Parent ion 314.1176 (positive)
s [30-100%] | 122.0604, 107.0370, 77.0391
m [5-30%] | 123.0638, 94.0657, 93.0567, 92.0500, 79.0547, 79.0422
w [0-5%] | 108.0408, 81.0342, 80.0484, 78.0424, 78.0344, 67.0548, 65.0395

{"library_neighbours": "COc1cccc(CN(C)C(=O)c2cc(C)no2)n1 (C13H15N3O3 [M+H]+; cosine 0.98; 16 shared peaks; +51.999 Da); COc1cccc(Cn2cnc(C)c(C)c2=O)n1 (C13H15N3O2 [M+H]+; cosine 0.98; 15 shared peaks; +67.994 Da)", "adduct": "[M+H]+", "neutral_mass": "313.1096", "candidate_formulas": "C12H17FN5O2P (-0.2 ppm), C13H19N3O4S (+2.2 ppm), C11H22ClFN3O2P (-6.1 ppm), C12H22Cl2FN3O (-6.6 ppm); 45 CHNOPSFCl formulas within 10 ppm", "formula": "C13H19N3O4S", "fragments": "122.0604 C7H8NO+; 107.0370 C6H5NO+; 77.0391 C6H5+", "smiles": "COc1cccc(CNC(=O)N2CCCS(=O)(=O)CC2)n1", "instrument": "Bruker timsTOF Pro 2", "collision_energy": "60 eV", "ccs": "163.8"}
